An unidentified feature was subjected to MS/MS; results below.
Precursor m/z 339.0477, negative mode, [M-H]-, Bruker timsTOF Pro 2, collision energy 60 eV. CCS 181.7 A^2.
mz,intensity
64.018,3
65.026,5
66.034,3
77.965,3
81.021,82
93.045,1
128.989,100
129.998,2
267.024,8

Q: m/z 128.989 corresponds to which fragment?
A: C4H3NO2S-
Q: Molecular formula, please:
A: C14H16N2O4S2
Q: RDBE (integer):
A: 8
Q: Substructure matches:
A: carboxylic acid, sulfonamide, thiophene
Q: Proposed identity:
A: 1-ethyl-4-{4H,5H,6H,7H-thieno[3,2-c]pyridine-5-sulfonyl}-1H-pyrrole-2-carboxylic acid
Q: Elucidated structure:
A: CCn1cc(S(=O)(=O)N2CCc3sccc3C2)cc1C(=O)O
